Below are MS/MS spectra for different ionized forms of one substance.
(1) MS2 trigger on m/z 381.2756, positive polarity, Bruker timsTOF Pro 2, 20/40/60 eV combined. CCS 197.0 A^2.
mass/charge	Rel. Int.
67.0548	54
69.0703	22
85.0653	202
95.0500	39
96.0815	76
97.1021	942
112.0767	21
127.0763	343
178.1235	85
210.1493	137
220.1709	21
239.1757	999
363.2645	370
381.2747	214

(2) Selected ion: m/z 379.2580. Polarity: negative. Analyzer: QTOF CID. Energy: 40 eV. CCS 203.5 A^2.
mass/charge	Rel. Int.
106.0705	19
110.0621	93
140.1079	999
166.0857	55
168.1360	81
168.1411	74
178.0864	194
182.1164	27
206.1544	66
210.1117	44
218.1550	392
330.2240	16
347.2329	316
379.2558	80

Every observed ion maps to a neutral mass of 380.2683 from 381.2756 as [M+H]+; 380.2653 from 379.2580 as [M-H]-.
FORMULA: C21H36N2O4
FRAGMENTS: from the [M-H]- precursor, 347.2329 C20H31N2O3-, 218.1550 C14H20NO-, 178.0864 C10H12NO2-, 140.1079 C8H14NO-, 110.0621 C6H8NO-
SMILES: CCC1(C(=O)N2CCC(O)(CNC(=O)C3(CCOC)CC3)CC2)CCCC1
